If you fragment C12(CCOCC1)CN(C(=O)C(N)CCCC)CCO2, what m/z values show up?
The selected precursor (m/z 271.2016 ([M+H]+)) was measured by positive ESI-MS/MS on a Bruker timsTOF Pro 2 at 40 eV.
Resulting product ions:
67.054 7
69.070 11
79.054 5
86.097 100
97.065 43
128.108 4
140.106 3
158.118 60
